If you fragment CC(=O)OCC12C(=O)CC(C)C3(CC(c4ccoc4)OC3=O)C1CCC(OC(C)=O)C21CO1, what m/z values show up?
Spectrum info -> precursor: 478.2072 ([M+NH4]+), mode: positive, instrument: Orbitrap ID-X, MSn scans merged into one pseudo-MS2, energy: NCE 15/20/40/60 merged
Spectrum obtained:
(461.1813, 14) (C24H29O9+); (401.1604, 100) (C22H25O7+); (371.1495, 23) (C21H23O6+); (359.1493, 19) (C20H23O6+); (341.1388, 43) (C20H21O5+); (323.1282, 10) (C20H19O4+); (311.1285, 46) (C19H19O4+); (265.1226, 14); (183.0807, 22); (169.1013, 8); (143.0856, 11); (133.0649, 9) (C9H9O+); (105.0698, 7) (C8H9+); (95.0491, 14) (C6H7O+); (81.0334, 18) (C5H5O+); (67.0541, 7) (C5H7+)
